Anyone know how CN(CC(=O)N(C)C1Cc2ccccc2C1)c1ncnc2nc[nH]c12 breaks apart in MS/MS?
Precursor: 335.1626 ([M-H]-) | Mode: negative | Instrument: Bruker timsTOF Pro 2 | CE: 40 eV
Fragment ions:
118.028=24% | 145.039=15% | 146.048=8% | 160.063=100% | 162.078=10% | 173.034=48% | 188.058=21% | 219.100=21%
